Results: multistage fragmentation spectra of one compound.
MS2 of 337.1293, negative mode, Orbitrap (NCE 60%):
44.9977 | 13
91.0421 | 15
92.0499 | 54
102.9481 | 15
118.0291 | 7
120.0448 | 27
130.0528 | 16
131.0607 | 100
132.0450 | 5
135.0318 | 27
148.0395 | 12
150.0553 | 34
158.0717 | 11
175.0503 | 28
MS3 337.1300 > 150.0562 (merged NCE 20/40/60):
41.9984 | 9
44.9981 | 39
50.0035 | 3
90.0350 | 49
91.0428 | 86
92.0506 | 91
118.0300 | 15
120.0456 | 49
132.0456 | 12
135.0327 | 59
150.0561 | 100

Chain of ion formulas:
C18H17N4O3- -(C10H9N3O)-> C8H8NO2-
Adduct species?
[M-H]-
What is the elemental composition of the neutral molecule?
C18H18N4O3
Inferred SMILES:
COC(=O)c1ccccc1NC(=O)CNCn1cnc2ccccc21
